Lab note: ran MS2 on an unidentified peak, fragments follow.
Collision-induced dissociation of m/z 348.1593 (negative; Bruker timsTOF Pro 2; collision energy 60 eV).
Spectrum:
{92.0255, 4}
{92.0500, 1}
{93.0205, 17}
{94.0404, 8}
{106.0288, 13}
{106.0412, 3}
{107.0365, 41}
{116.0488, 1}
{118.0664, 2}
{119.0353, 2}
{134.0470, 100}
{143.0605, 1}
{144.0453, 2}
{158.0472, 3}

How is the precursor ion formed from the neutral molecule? [M-H]-
Which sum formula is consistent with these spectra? C18H19N7O
2D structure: O=C1CC(CNc2nccn3cnnc23)C(c2cccnc2)N1C1CC1
